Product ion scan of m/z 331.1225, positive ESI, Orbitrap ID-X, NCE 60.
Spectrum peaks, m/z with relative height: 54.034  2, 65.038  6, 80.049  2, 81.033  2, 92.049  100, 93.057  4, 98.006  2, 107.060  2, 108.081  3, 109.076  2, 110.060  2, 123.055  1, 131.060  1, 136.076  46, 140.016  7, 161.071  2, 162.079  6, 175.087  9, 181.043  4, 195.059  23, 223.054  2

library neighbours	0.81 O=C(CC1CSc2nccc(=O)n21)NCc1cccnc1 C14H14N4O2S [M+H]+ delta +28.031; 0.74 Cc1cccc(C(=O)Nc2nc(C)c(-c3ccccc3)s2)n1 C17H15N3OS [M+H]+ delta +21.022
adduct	[M+H]+
formula	C16H18N4O2S
groups	amide; thioether; pyridine; pyrimidine
smiles	CCc1cc(=O)n2c(n1)SCC2CC(=O)NCc1ccncc1
